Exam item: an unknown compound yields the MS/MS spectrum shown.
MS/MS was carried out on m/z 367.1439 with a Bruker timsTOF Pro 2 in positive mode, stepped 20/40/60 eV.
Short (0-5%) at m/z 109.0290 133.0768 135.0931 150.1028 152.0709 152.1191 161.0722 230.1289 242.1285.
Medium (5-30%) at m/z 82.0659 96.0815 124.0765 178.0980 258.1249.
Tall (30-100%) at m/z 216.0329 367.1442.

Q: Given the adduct [M+H]+, what is the neutral mass? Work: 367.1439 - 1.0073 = 366.1366 Da.
93 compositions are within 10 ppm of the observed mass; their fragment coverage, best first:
C14H16F2N8O2 +0.5 ppm, 100%
C24H18N2O2 -0.6 ppm, 100%
C16H22N4O4S +1.2 ppm, 100%
C11H17F3N8O3 -2.6 ppm, 100%
No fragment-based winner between C16H22N4O4S and C24H18N2O2; C16H22N4O4S is assigned (+1.2 ppm, RDBE 8).
Product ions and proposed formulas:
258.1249 C14H16N3O2+, loss of C2H7NO2S
216.0329 C8H10NO4S+, loss of C8H13N3
178.0980 C9H12N3O+, loss of C7H11NO3S
152.1191 C8H14N3+, loss of C8H9NO4S
152.0709 C8H10NO2+, loss of C8H13N3O2S
124.0765 C7H10NO+, loss of C9H13N3O3S
109.0290 C6H5O2+, loss of C10H18N4O2S
96.0815 C6H10N+, loss of C10H13N3O4S
82.0659 C5H8N+, loss of C11H15N3O4S
Bond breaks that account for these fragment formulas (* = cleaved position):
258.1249 *c1cc(C(=O)N2CCCC(c3ccn[nH]3)C2)c(C)o1
216.0329 *C(=O)c1cc(S(=O)(=O)N(C)C)oc1C
178.0980 *C(=O)N1CCCC(c2ccn[nH]2)C1
152.1191 *N1CCCC(c2ccn[nH]2)C1
Record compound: N,N,5-trimethyl-4-[3-(1H-pyrazol-5-yl)piperidine-1-carbonyl]furan-2-sulfonamide [C16H22N4O4S] Cc1oc(S(=O)(=O)N(C)C)cc1C(=O)N1CCCC(c2ccn[nH]2)C1
